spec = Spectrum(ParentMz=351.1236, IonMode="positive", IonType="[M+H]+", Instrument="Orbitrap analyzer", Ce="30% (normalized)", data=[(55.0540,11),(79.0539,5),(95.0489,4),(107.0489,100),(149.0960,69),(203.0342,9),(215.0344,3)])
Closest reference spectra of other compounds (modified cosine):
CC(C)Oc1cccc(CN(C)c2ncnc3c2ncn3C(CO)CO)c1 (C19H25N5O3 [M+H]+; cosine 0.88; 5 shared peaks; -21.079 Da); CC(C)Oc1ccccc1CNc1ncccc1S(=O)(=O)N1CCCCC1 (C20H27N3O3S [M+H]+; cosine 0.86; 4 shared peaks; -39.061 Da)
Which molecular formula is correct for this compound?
C21H18O5
Rings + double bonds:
13
Chemical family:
Furanocoumarins
Name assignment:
5-(4-Phenoxybutoxy)psoralen
Connectivity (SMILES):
O=c1ccc2c(OCCCCOc3ccccc3)c3ccoc3cc2o1
